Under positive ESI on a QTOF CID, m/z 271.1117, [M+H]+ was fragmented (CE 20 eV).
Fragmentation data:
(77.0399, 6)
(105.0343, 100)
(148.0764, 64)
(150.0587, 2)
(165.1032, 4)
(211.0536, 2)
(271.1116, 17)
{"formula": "C12H18N2O3S", "smiles": "CC(C)S(=O)(=O)NCCNC(=O)c1ccccc1", "name": "N-[2-(propane-2-sulfonamido)ethyl]benzamide"}
